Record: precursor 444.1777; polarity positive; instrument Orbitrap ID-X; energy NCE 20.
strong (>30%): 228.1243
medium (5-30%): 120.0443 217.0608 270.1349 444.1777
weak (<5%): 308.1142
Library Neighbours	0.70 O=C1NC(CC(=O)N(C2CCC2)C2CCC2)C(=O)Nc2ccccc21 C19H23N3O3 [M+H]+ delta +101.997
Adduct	[M+H]+
Neutral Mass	443.1706
Candidate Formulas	C23H21N7O3 (-0.4 ppm), C22H31ClFNO3S (+1.6 ppm), C20H27F6NOS (-3.0 ppm); 90 CHNOPSFCl formulas within 5 ppm
Formula	C23H21N7O3
Class	Organoheterocyclic compounds / Benzodiazepines
Smiles	O=C(CC1NC(=O)c2ccccc2NC1=O)Nc1n[nH]c(CCc2c[nH]c3ccccc23)n1
